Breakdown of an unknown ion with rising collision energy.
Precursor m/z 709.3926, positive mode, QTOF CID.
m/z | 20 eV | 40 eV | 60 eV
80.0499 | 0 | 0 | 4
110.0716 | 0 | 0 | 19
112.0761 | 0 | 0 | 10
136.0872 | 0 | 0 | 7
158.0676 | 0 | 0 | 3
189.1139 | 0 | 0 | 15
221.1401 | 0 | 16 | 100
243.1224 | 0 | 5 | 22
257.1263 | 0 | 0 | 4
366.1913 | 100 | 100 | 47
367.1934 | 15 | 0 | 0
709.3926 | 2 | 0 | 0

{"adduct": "[2M+Na]+", "fragments": "243.1224 C11H16N4NaO+; 221.1401 C11H17N4O+; 189.1139 C10H13N4+; 112.0761 C6H10NO+; 110.0716 C5H8N3+", "formula": "C18H25N5O2", "smiles": "O(C)C1CC(c2nnc3n2CCC3)N(Cc2noc3c2CCCC3)C1"}
